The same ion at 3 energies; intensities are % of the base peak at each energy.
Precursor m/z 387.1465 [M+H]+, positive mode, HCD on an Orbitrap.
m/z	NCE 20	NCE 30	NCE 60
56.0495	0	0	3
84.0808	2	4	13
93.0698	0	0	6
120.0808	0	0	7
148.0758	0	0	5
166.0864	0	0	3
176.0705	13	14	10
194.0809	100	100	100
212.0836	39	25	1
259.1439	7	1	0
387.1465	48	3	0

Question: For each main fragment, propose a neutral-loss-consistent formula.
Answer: 212.0836 C11H15ClNO+, 176.0705 C10H10NO2+, 84.0808 C5H10N+
Question: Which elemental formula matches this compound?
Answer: C21H23ClN2O3
Question: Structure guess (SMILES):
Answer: O=C(c1cc2c([nH]c1=O)CCCC2)N1CCCC(Oc2ccccc2Cl)C1
